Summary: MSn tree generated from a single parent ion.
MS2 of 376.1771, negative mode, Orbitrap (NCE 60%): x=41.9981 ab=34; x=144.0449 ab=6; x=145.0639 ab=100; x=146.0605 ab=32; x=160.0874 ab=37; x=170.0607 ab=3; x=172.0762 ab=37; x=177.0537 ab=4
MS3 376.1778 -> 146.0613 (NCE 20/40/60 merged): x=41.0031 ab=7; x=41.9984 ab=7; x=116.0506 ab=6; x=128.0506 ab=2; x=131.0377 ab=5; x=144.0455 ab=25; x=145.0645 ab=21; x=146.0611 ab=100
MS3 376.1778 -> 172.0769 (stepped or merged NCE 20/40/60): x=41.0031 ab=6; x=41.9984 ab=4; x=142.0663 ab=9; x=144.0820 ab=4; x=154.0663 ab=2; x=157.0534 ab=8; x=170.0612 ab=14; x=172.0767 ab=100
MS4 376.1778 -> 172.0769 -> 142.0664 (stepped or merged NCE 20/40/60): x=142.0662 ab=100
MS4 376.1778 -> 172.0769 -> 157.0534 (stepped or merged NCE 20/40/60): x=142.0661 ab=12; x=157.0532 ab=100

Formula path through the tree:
C21H22N5O2- -(C12H14N4O)-> C9H8NO-
C21H22N5O2- -(C10H12N4O)-> C11H10NO- -(CH2O)-> C10H8N-
C21H22N5O2- -(C10H12N4O)-> C11H10NO- -(CH3)-> C10H7NO-
- Which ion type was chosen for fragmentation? [M-H]-
- Elemental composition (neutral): C21H23N5O2
- Top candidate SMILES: Cc1nc2c(cc1C(=O)NC(C)c1ccc3c(c1)CCC(=O)N3)c(C)nn2C
